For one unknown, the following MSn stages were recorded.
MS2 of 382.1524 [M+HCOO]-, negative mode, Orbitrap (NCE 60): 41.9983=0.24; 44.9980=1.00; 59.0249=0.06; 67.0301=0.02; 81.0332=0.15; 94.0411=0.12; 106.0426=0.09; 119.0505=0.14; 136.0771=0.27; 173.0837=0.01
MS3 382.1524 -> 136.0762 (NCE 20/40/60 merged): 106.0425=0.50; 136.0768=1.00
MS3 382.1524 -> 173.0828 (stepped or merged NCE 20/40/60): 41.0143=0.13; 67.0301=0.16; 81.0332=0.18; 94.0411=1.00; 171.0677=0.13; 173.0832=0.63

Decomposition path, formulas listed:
C19H20N5O4- -(C11H10N4O3)-> C8H10NO-
C19H20N5O4- -(C10H11NO4)-> C9H9N4-
1. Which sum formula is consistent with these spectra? C18H19N5O2
2. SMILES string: c1cc(O)ccc1CCNC(=O)Nc1ccn(Cc2ccccn2)n1
